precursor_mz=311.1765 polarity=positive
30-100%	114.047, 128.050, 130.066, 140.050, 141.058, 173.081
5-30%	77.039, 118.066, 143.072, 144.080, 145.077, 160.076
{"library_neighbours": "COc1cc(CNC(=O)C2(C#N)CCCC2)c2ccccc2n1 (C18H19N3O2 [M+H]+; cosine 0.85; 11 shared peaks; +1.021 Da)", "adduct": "[M+H]+", "candidate_formulas": "C16H23FN2O3 (-0.2 ppm), C14H25F3N2S (+0.5 ppm), C10H24FN6O2P (+3.2 ppm), C19H22N2O2 (+3.5 ppm); 25 CHNOPSFCl formulas within 10 ppm", "formula": "C19H22N2O2", "precursor_ion": "C19H23N2O2+", "fragments": "141.058 C10H7N+, 140.050 C10H6N+, 130.066 C9H8N+", "diagnostic_ions": "77.039 = phenyl", "smiles": "O(C)c1cc(CNC(=O)C2CC23CCCC3)c2ccccc2n1", "name": "N-[(2-methoxyquinolin-4-yl)methyl]spiro[2.4]heptane-1-carboxamide", "instrument": "Bruker timsTOF Pro 2", "collision_energy": "60 eV", "ccs": "177.9"}
